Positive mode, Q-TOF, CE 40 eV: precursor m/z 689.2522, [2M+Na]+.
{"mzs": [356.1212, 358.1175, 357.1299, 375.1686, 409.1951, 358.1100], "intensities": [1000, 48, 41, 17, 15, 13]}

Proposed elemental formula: C17H20FN3OS.
